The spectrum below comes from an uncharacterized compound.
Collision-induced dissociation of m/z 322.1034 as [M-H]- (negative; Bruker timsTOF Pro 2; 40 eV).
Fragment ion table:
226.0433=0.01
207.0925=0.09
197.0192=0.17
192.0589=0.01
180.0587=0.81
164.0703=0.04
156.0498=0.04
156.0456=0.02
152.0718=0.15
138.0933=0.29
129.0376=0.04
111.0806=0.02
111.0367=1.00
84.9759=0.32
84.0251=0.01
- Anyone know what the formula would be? C15H18FN3O2S
- Annotation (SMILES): O=C(Nc1ccc(F)cn1)C1CSCN1C(=O)C1CCCC1
